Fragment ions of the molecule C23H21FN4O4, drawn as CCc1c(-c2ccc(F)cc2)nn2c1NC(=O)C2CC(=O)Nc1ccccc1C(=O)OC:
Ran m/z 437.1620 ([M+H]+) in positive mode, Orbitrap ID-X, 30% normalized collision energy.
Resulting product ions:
258.104 999 C14H13FN3O+
405.136 554 C22H18FN4O3+
200.034 513 C11H6NO3+
286.099 334 C15H13FN3O2+
206.109 260 C11H13FN3+
437.162 209 C23H22FN4O4+
387.126 62 C22H16FN4O2+
120.044 45 C7H6NO+
232.061 32 C12H10NO4+
244.088 25 C13H11FN3O+
260.120 23 C14H15FN3O+
